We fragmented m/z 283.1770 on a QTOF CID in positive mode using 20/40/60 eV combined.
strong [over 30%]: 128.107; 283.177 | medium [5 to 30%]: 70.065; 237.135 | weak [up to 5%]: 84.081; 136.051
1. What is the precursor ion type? [M+H]+
2. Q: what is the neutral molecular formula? C13H22N4O3
3. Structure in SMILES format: CCOC(=O)c1cnn(CCN2CCOCC2C)c1N
